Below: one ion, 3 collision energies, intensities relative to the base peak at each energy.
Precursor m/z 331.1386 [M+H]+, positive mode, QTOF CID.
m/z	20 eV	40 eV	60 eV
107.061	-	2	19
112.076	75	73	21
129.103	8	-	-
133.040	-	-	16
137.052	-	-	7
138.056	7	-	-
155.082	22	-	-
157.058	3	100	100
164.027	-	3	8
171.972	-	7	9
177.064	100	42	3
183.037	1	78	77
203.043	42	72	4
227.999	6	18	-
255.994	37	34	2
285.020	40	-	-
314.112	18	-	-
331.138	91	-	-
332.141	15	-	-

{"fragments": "314.112 C14H15F3N3O2+, 203.043 C8H6F3N2O+, 183.037 C8H5F2N2O+, 177.064 C7H8F3N2+, 155.082 C7H11N2O2+, 112.076 C6H10NO+", "formula": "C14H17F3N4O2", "smiles": "Cc1cc(NC(=O)NC2CC(CC(N)=O)C2)cnc1C(F)(F)F"}
